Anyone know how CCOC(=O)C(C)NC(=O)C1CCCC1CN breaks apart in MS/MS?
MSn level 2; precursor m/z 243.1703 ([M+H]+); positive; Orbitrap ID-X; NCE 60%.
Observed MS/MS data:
strong (>30%): 44.049 81.070
medium (5-30%): 70.028 79.054 109.065 126.091 152.107
weak (<5%): 53.038 55.054
